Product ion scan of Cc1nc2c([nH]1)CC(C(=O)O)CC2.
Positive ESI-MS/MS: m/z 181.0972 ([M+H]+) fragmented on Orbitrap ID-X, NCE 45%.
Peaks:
(67.0538, 39) C5H7+
(77.0381, 4)
(79.0538, 13)
(94.0647, 100) C6H8N+
(95.0487, 4)
(95.0725, 9)
(109.0756, 88) C6H9N2+
(112.0753, 5)
(133.0758, 6) C8H9N2+
(135.0913, 89) C8H11N2+
(140.0703, 5)
(181.0970, 52) C9H13N2O2+
